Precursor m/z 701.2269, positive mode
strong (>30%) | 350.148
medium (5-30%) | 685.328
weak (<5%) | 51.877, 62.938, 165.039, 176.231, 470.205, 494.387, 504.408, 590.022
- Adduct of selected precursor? [2M+Na]+
- Which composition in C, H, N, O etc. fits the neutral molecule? C16H16F3N3O2
- Which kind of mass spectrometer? Bruker timsTOF Pro 2
- CE: 20 eV
- Collision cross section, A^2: 291.7
